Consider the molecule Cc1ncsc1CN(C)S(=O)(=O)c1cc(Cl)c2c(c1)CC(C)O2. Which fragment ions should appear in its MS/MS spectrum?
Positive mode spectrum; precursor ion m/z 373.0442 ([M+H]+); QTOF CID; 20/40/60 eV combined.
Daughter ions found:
100.0220 12 [C4H6NS+]
103.0547 5 [C8H7+]
112.0220 9 [C5H6NS+]
113.0297 64 [C5H7NS+]
127.0328 10 [C5H7N2S+]
141.0485 13 [C6H9N2S+]
167.0263 12 [C9H8ClO+]
183.0211 7
230.9883 9 [C9H8ClO3S+]
373.0454 100 [C15H18ClN2O3S2+]
CCS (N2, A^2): 188.9
